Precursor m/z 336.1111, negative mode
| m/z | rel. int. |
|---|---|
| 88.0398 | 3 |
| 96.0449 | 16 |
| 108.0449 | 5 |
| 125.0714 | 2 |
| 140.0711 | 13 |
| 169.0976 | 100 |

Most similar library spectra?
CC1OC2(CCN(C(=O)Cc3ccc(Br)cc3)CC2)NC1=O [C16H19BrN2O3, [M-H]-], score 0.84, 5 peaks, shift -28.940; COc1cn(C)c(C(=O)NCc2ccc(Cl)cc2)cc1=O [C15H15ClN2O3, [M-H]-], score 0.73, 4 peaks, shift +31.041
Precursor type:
[M-H]-
Proposed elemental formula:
C16H20ClN3O3
Q: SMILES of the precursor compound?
CC1OC2(CCN(C(=O)NCc3ccccc3Cl)CC2)NC1=O
Identify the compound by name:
N-[(2-chlorophenyl)methyl]-2-methyl-3-oxo-1-oxa-4,8-diazaspiro[4.5]decane-8-carboxamide
Instrument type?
Orbitrap ID-X
Energy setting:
NCE 30%
